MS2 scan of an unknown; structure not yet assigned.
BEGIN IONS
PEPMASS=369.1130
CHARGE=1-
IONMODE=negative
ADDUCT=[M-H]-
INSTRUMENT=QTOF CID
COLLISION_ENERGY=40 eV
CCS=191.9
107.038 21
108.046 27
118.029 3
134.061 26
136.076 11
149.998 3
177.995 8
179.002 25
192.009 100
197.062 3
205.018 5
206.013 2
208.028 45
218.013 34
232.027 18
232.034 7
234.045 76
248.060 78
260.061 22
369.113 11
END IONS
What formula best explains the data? C19H19ClN4O2. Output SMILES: O=c1[nH]c(CN2CCN(c3ccccc3O)CC2)nc2cc(Cl)ccc12.
